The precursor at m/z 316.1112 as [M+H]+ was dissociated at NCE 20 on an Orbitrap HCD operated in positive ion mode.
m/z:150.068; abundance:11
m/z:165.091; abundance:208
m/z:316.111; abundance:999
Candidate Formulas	C15H19ClFNO3 (+0.6 ppm), C16H17N3O2S (-0.7 ppm), C13H21ClF3NS (+1.2 ppm), C8H21N5O4S2 (+1.4 ppm), C13H15F2N3O4 (+2.7 ppm); 24 CHNOPSFCl formulas within 5 ppm
Formula	C16H17N3O2S
Precursor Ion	C16H18N3O2S+
Fragments	165.091 C10H13O2+
Smiles	COc1ccc(CCNc2ncnc3sccc23)cc1OC
